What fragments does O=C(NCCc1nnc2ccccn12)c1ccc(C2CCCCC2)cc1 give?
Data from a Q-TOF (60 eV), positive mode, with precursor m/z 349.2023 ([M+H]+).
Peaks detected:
TALL at m/z 91.055 [C7H7+] 93.045 117.070 [C9H9+] 146.072 [C8H8N3+] 187.113 [C13H15O+].
MEDIUM at m/z 77.039 [C6H5+] 79.055 [C6H7+] 105.034 [C7H5O+] 105.070 [C8H9+] 115.055 [C9H7+] 129.070 [C10H9+] 131.086 [C10H11+] 159.118 [C12H15+].
SHORT at m/z 81.071 [C6H9+] 103.055 [C8H7+] 119.085 [C9H11+] 130.079 [C10H10+] 144.094 [C11H12+].
CCS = 192.6
